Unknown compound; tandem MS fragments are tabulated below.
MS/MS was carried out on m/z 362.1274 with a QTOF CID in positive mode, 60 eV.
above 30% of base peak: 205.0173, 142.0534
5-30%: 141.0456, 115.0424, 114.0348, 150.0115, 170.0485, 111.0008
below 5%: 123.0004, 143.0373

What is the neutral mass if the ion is [M+H]+? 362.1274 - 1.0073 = 361.1201 Da.
Accurate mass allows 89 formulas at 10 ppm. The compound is C18H20ClN3O3 (+2.2 ppm, 10 rings plus double bonds).
Main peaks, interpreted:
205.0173 C10H6ClN2O+, loss of C8H15NO2
142.0534 C9H6N2+, loss of C9H15ClNO3
111.0008 C6H4Cl+, loss of C12H17N3O3
Parts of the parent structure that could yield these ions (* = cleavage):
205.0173 *C(=O)c1ccn(-c2cccc(Cl)c2)n1
142.0534 *c1cccc(-n2ccc(*)n2)c1
111.0008 *c1cccc(Cl)c1
Assigned: 3-{1-[1-(3-chlorophenyl)-1H-pyrazole-3-carbonyl]piperidin-3-yl}propanoic acid / C18H20ClN3O3 / O=C(O)CCC1CCCN(C(=O)c2ccn(-c3cccc(Cl)c3)n2)C1
